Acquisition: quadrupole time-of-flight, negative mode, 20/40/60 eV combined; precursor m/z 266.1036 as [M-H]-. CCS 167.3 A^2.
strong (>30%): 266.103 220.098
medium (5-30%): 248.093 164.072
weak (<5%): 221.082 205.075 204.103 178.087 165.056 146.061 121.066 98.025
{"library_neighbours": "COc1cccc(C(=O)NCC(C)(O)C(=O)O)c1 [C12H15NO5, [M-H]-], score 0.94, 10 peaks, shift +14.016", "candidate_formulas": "C13H17NO5 (+0.8 ppm), C8H18ClN5O3 (+4.0 ppm), C7H18N5O4P (+4.6 ppm), C6H15ClFN9 (-5.3 ppm), C11H14FN5O2 (-8.5 ppm); 13 CHNOPSFCl formulas within 10 ppm", "formula": "C13H17NO5", "fragments": "248.093 C13H14NO4-, 220.098 C12H14NO3-, 164.072 C9H10NO2-", "smiles": "c1cc(C(=O)NCC(C)(O)C(=O)O)ccc1COC"}
